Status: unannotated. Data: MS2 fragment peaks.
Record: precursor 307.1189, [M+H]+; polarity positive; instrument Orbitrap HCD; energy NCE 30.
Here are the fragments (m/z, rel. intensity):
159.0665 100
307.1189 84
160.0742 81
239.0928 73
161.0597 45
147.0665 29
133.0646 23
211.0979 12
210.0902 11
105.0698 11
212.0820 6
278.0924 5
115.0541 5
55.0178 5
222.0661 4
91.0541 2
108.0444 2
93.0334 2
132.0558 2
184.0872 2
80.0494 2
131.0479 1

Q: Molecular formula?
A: C17H14N4O2
Q: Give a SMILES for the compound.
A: c1coc(C(CNc2ncnc3cnccc23)c2ccco2)c1
